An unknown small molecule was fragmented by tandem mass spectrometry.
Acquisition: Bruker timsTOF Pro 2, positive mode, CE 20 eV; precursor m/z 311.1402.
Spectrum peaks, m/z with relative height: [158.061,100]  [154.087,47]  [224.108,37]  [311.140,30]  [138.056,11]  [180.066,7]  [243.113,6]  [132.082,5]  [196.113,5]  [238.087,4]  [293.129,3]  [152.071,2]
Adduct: [M+H]+
Formula: C18H18N2O3
Smiles: Cc1[nH]c2ccccc2c1C(=O)N1CCOC(c2ccco2)C1
